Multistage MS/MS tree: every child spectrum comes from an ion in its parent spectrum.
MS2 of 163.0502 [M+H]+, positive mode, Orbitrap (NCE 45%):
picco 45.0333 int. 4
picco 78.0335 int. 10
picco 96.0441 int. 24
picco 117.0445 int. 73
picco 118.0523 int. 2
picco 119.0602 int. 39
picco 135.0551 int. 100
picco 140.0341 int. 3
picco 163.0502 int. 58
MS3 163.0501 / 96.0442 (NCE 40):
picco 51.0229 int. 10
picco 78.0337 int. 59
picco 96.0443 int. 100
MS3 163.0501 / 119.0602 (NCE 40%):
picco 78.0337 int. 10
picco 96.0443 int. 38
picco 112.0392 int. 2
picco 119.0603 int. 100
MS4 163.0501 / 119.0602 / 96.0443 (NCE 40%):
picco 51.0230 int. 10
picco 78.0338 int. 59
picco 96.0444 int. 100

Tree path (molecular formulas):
C8H7N2O2+, minus CO2 gives C7H7N2+
Q: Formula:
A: C8H6N2O2
Q: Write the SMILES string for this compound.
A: O=C(O)c1ccc2nccn2c1
